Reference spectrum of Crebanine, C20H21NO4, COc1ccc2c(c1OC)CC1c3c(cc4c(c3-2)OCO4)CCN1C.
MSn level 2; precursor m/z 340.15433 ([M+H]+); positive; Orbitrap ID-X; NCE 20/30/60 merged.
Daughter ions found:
	235.07552 [7] (C16H11O2+)
	236.08326 [11] (C16H12O2+)
	248.08331 [9] (C17H12O2+)
	251.07043 [6] (C16H11O3+)
	265.08606 [8] (C17H13O3+)
	278.09416 [9] (C18H14O3+)
	279.06549 [17] (C17H11O4+)
	279.10190 [16] (C18H15O3+)
	293.08117 [6] (C18H13O4+)
	294.08902 [9] (C18H14O4+)
	309.11238 [100] (C19H17O4+)
	340.15446 [26] (C20H22NO4+)
